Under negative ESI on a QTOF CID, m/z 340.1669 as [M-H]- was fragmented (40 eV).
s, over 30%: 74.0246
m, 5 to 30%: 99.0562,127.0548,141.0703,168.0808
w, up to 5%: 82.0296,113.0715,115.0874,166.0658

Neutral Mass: 341.1739
Precursor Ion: C19H22N3O3-
Fragments: 168.0808 C12H10N-, 141.0703 C11H9-, 127.0548 C10H7-, 99.0562 C4H7N2O-, 74.0246 C2H4NO2-
Diagnostic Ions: 74.0246 = glycinate
Formula: C19H23N3O3
Rdbe: 10
Groups: carboxylic acid; amide; tertiary amine; benzene ring; piperazine
Name: 2-(2-{4-[(naphthalen-1-yl)methyl]piperazin-1-yl}acetamido)acetic acid
Smiles: O=C(O)CNC(=O)CN1CCN(Cc2cccc3ccccc23)CC1
